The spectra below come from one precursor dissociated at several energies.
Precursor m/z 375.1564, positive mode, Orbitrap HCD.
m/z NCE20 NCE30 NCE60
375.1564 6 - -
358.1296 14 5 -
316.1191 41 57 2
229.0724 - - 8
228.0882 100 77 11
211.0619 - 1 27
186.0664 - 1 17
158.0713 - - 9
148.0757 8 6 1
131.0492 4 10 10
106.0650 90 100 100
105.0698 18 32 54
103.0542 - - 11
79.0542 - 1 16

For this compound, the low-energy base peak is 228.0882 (C11H10N5O+) and the high-energy base peak is 106.0650 (C7H8N+).
ADDUCT	[M+H]+
FORMULA	C20H18N6O2
SMILES	NC(=O)CC(Nc1nc2c(cnn2-c2ccccc2)c(=O)[nH]1)c1ccccc1
